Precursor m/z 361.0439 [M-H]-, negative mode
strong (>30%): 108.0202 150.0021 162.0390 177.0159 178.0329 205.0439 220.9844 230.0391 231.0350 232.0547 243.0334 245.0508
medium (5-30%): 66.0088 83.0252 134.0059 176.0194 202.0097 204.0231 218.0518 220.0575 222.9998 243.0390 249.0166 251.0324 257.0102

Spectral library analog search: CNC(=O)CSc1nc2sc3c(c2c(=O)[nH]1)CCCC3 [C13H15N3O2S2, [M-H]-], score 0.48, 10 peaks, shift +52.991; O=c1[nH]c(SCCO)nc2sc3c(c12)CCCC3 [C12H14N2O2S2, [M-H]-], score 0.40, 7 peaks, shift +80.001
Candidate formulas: C15H14N4O3S2 (+1.2 ppm), C11H14ClF3N2O6 (+5.3 ppm), C19H16ClFO2S (-8.8 ppm), C10H18Cl2FN4O3P (+9.4 ppm); 160 CHNOPSFCl formulas within 10 ppm
Formula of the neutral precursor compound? C15H14N4O3S2
Which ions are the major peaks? 251.0324 C11H11N2OS2-; 249.0166 C11H9N2OS2-; 222.9998 C9H7N2OS2-; 220.9844 C9H5N2OS2-; 205.0439 C10H9N2OS-
Number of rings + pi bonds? 11
Canonical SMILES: C1CCc2c(sc3nc(SCC(=O)Nc4ccon4)[nH]c(=O)c23)C1
MS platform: Bruker timsTOF Pro 2
CE: 60 eV
CCS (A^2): 183.2
